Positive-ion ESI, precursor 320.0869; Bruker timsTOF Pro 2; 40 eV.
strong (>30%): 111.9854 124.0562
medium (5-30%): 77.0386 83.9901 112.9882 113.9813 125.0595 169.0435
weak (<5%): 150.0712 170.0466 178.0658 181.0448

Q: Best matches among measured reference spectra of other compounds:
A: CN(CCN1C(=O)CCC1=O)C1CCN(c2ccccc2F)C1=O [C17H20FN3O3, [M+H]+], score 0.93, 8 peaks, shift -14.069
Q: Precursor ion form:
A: [M+H]+
Q: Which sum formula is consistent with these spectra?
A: C15H14FN3O2S
Q: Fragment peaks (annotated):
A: 169.0435 C7H9N2OS+; 124.0562 C7H7FN+; 111.9854 C4H2NOS+; 83.9901 C3H2NS+; 77.0386 C6H5+
Q: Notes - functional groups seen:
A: amide, lactam, benzene ring, thiazole, aryl fluoride
Q: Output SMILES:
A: CN(C(=O)c1cscn1)C1CCN(c2ccccc2F)C1=O
Q: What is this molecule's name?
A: N-[1-(2-fluorophenyl)-2-oxopyrrolidin-3-yl]-N-methyl-1,3-thiazole-4-carboxamide
